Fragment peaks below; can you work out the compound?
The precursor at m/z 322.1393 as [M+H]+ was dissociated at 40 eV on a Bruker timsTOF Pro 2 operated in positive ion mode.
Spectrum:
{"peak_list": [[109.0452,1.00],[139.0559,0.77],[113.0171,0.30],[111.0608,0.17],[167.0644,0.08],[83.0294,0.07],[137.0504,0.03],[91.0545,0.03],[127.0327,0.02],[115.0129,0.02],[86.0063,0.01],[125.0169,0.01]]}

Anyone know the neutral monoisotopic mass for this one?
321.1311
Which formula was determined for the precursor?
C16H21FN3OS+
Major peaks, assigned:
139.0559 C8H8FO+; 113.0171 C4H5N2S+; 111.0608 C7H8F+; 109.0452 C7H6F+; 83.0294 C5H4F+
Label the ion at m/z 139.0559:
C8H8FO+
Which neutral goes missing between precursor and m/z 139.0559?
C8H13N3S
Are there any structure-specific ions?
109.0452 = fluorobenzyl; 91.0545 = benzyl/tropylium
Formula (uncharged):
C16H20FN3OS
Number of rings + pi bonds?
8
Which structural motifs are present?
methoxy; secondary amine; aniline nitrogen; benzene ring; piperidine; thiazole; aryl fluoride
Top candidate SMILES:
COc1ccc(F)cc1CNC1CCN(c2nccs2)CC1
